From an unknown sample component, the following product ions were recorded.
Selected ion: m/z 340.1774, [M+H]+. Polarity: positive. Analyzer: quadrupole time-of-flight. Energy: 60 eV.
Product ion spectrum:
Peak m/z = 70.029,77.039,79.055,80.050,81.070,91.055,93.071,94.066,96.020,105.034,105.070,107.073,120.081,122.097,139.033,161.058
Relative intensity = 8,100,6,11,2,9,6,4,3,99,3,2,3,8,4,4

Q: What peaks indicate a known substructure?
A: 105.034 = benzoyl; 77.039 = phenyl
Q: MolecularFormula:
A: C18H21N5O2
Q: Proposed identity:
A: 2-benzoyl-8-(1H-1,2,3-triazole-4-carbonyl)-2,8-diazaspiro[4.5]decane
Q: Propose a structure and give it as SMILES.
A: O=C(c1ccccc1)N1CCC2(CCN(C(=O)c3c[nH]nn3)CC2)C1
